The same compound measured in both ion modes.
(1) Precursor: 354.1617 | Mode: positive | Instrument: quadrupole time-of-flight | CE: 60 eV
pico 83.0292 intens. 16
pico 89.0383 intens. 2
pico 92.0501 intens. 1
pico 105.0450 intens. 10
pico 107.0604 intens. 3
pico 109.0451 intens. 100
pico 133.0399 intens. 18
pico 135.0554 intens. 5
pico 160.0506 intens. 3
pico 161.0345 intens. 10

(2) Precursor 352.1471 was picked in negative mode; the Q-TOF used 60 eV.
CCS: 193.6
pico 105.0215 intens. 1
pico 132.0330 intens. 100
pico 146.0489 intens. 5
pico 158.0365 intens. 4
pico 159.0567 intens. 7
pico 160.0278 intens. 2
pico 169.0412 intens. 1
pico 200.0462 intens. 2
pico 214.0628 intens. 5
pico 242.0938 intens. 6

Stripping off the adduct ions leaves 353.1544 from 354.1617 as [M+H]+, 353.1544 from 352.1471 as [M-H]-.
Top-ranked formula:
C20H20FN3O2
Q: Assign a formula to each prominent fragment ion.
from the [M-H]- precursor, 242.0938 C13H12N3O2-; 214.0628 C11H8N3O2-; 158.0365 C8H4N3O-; 132.0330 C7H4N2O-
Any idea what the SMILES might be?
c1c(F)cccc1CN(C(=O)c1ccc2[nH]c(=O)[nH]c2c1)C1CCCC1
